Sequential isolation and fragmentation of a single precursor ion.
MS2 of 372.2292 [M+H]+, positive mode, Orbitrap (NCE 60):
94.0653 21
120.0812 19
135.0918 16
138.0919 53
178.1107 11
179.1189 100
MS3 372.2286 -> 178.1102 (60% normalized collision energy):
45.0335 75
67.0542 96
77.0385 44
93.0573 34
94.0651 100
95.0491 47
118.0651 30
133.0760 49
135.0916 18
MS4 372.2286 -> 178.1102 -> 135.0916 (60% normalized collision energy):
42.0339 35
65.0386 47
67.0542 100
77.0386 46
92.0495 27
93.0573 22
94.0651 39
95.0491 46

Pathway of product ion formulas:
C21H30N3O3+ -(C11H16NO2)-> C10H14N2O+ -(C2H3O)-> C8H11N2+
1. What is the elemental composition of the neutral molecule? C21H29N3O3
2. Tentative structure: C(O)Cn1c(C)nc2c1CCC(NC(=O)Cc1cccc(OC(C)C)c1)C2
